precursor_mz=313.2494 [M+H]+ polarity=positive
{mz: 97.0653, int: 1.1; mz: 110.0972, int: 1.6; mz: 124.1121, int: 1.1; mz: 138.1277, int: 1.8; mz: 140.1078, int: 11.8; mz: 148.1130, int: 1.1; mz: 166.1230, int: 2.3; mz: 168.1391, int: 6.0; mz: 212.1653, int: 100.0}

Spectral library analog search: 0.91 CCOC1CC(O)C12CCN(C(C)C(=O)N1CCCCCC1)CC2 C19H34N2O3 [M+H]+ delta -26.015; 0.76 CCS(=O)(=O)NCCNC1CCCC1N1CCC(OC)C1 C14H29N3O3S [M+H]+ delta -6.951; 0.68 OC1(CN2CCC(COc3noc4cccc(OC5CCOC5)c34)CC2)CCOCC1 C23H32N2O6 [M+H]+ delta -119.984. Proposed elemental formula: C17H32N2O3. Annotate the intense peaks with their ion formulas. 212.1653 C12H22NO2+, 168.1391 C10H18NO+, 140.1078 C8H14NO+. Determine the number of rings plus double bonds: 3. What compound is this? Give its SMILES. CCOC1CC(O)C12CCN(C(C)C(=O)N(C)C(C)C)CC2. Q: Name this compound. 2-{1-ethoxy-3-hydroxy-7-azaspiro[3.5]nonan-7-yl}-N-methyl-N-(propan-2-yl)propanamide. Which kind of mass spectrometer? Bruker timsTOF Pro 2. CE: 40 eV. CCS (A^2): 178.8.
